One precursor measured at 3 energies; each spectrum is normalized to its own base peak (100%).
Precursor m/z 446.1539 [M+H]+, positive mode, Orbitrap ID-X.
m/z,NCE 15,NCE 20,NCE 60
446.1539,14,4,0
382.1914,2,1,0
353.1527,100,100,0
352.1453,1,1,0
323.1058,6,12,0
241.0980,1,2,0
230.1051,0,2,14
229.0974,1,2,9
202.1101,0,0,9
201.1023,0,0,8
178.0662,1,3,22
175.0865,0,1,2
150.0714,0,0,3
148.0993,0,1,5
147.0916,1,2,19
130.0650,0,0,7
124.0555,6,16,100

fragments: 323.1058 C15H19N2O4S+, 230.1051 C13H14N2O2+, 178.0662 C10H9FNO+, 147.0916 C9H11N2+, 124.0555 C7H7FN+
formula: C22H24FN3O4S
smiles: c12ccc(NC(=O)C3CC(=O)N(c4ccc(F)cc4)C3)cc1CCCN2S(=O)(=O)CC
